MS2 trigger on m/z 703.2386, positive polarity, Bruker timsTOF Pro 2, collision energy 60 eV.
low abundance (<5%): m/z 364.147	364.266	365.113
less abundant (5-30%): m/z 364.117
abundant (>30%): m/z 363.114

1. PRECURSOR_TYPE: [2M+Na]+
2. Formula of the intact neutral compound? C19H20N2O2S
